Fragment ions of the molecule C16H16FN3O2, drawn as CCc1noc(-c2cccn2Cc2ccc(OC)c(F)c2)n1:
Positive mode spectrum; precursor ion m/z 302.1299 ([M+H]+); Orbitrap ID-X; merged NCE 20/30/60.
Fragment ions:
|m/z|Height|ion|
|:---|:---|:---|
|55.0289|0.151|C2H3N2+|
|83.0603|0.354||
|105.0331|0.117|C7H5O+|
|139.0552|1.000|C8H8FO+|
|176.0819|0.494|C9H10N3O+|
|302.1299|0.197|C16H17FN3O2+|
